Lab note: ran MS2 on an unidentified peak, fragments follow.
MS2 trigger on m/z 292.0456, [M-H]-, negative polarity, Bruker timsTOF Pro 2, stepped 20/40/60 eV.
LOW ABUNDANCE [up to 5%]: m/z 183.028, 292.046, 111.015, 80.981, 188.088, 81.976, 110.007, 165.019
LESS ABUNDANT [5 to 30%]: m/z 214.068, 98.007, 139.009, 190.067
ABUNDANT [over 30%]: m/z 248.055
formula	C14H12FNO3S
smiles	O=C(CCc1ccc(F)cc1)Nc1cc(C(=O)O)cs1
